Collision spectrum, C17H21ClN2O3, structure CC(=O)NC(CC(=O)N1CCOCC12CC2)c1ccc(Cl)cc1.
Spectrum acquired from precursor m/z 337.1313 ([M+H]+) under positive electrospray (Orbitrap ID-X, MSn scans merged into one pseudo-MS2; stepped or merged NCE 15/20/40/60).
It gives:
42.0338 17
45.0335 19
55.0541 16
68.0494 15
75.0229 10
77.0385 5
86.0599 13
95.0491 6
102.0463 28
113.0152 15
114.0913 66
119.0491 5
129.0447 6
137.0152 33
140.0261 100
140.0705 17
165.0102 80
182.0367 45
224.0474 53
337.1313 9
